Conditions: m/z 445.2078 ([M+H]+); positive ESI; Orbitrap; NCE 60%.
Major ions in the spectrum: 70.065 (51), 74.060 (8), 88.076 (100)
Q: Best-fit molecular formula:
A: C22H28N4O6
Q: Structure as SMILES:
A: O=C1c2c(O)ccc(O)c2C(=O)c2c(NCCNCCO)ccc(NCCNCCO)c21
Q: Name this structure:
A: mitoxantrone
